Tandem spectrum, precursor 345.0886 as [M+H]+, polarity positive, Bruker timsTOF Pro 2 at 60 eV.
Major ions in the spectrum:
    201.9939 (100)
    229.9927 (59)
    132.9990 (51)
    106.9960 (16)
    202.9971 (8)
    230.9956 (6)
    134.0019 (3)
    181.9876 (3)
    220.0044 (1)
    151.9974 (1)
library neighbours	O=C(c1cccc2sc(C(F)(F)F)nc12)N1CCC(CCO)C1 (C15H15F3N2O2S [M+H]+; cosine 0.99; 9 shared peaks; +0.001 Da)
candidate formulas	C15H15F3N2O2S (+2.0 ppm), C15H18F2N2OS2 (-4.5 ppm), C12H19F3N2O2S2 (-7.8 ppm), C21H13FN2S (+8.6 ppm); 112 CHNOPSFCl formulas within 10 ppm
formula	C15H15F3N2O2S
rdbe	8
smiles	COC1CCCN(C(=O)c2cccc3sc(C(F)(F)F)nc23)C1
name	4-(3-methoxypiperidine-1-carbonyl)-2-(trifluoromethyl)-1,3-benzothiazole
